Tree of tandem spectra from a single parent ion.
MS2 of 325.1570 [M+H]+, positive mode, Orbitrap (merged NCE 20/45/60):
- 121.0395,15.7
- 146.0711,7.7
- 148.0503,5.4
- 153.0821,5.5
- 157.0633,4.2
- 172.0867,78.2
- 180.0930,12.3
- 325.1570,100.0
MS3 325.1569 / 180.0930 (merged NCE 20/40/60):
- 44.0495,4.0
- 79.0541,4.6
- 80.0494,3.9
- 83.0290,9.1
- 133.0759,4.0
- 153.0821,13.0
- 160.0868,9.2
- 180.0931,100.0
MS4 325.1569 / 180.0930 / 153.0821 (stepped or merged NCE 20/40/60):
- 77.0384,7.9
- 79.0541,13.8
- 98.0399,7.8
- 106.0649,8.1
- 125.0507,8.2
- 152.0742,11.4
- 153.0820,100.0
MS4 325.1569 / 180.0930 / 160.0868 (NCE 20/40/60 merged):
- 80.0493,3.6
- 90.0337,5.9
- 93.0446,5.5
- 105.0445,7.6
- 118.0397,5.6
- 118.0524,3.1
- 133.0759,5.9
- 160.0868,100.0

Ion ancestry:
C17H18FN6+, minus C8H7N3 gives C9H11FN3+, minus CHN gives C8H10FN2+
C17H18FN6+, minus C8H7N3 gives C9H11FN3+, minus FH gives C9H10N3+
Q: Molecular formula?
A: C17H17FN6
Q: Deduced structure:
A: N#Cc1cccc(N2CCN(c3ncnc(C4CC4)c3F)CC2)n1
